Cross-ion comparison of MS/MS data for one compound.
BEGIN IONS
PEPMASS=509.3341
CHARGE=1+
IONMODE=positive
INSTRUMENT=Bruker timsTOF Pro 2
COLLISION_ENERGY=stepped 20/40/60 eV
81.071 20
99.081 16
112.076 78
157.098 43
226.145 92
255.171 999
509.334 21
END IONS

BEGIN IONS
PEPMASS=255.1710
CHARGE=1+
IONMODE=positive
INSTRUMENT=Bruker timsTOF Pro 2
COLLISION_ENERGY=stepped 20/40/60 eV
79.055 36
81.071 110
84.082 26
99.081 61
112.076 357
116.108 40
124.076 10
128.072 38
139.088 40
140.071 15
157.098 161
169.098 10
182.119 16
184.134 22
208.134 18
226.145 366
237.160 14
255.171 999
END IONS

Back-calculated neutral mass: 254.1634 from 509.3341 as [2M+H]+, 254.1637 from 255.1710 as [M+H]+.
Chemical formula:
C13H22N2O3
Determine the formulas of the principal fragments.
from the [2M+H]+ precursor, 255.171 C13H23N2O3+; 226.145 C12H20NO3+; 157.098 C7H13N2O2+; 112.076 C6H10NO+
Proposed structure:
CC1(C(=O)NC2CCCOCC2)CCC(=O)NC1
